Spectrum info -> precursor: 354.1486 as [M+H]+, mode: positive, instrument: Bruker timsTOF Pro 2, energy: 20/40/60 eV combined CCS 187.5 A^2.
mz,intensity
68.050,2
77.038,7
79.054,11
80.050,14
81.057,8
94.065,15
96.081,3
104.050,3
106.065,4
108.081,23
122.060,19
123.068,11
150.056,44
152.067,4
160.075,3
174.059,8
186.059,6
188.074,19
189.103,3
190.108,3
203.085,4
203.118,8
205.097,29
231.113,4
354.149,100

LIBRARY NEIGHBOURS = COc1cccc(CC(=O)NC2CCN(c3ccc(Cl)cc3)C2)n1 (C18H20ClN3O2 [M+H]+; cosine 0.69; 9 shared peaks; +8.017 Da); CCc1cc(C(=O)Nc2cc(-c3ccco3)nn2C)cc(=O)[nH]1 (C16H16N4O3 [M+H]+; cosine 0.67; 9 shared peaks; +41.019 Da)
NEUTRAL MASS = 353.1409
FORMULA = C16H23N3O4S
FRAGMENTS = 205.097 C11H13N2O2+, 150.056 C8H8NO2+, 108.081 C7H10N+
SMILES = CCc1cc(C(=O)NC2C3CC2N(CCS(C)(=O)=O)C3)cc(=O)[nH]1
NAME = 6-ethyl-N-[2-(2-methanesulfonylethyl)-2-azabicyclo[2.1.1]hexan-5-yl]-2-oxo-1,2-dihydropyridine-4-carboxamide
